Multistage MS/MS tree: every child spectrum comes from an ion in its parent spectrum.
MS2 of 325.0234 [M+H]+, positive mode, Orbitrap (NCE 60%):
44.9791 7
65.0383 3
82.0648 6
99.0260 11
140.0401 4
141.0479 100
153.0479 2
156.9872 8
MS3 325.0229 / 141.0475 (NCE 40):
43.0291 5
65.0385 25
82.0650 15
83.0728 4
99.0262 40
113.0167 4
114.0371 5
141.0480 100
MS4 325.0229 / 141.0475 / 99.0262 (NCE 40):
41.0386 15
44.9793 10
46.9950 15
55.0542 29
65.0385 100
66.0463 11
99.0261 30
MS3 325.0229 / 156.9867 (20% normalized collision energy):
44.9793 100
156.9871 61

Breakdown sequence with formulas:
C14H14ClN2OS2+, minus C8H5ClOS gives C6H9N2S+, minus CH2N2 gives C5H7S+
C14H14ClN2OS2+, minus C7H8N2OS gives C7H6ClS+
- What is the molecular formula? C14H13ClN2OS2
- Compound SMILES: O=C(CSc1ccc(Cl)cc1)Nc1nc2c(s1)CCC2
